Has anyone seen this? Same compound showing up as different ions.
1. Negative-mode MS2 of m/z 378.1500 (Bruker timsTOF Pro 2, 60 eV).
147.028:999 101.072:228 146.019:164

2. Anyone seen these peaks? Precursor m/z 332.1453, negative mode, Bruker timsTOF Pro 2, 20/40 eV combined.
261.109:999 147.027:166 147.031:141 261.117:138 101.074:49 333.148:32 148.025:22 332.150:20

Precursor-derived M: 333.1518 from 378.1500 as [M+HCOO]-, 333.1526 from 332.1453 as [M-H]-.
Formula	C17H23N3O2S
Fragments	from the [M+HCOO]- precursor, 147.028 C9H7S-; 101.072 C4H9N2O-
Smiles	CC(C)(NC(=O)NCC)C(=O)NCCc1csc2ccccc12
